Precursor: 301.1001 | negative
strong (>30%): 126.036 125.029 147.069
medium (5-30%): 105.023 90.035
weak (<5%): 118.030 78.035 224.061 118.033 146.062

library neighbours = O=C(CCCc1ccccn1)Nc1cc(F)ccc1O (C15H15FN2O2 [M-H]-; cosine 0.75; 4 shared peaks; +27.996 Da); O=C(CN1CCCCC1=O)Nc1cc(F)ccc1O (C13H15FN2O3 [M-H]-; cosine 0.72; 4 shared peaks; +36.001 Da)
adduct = [M-H]-
neutral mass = 302.1067
formula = C16H15FN2O3
smiles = CCC(=O)Nc1cccc(C(=O)Nc2ccc(O)cc2F)c1
instrument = Bruker timsTOF Pro 2
collision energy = 40 eV
ccs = 177.7
